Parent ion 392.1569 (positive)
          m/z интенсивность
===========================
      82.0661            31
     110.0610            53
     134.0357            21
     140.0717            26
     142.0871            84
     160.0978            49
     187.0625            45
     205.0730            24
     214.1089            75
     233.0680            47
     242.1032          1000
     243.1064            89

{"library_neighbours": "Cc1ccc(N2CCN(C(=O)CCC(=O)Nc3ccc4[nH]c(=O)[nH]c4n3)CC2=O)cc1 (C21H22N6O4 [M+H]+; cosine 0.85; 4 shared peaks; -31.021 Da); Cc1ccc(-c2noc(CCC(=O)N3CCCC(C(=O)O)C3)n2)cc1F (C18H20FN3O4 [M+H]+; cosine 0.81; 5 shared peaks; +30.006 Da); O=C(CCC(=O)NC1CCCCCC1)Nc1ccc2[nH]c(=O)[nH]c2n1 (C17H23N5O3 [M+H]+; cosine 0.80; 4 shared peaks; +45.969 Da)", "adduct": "[M+H]+", "formula": "C17H21N5O6", "fragments": "242.1032 C12H12N5O+, 233.0680 C10H9N4O3+, 160.0978 C7H14NO3+, 142.0871 C7H12NO2+, 110.0610 C6H8NO+", "smiles": "COC(=O)C1CC(O)CN(C(=O)CCC(=O)Nc2ccc3[nH]c(=O)[nH]c3n2)C1", "instrument": "Bruker timsTOF Pro 2", "collision_energy": "20/40/60 eV combined", "ccs": "196.1"}
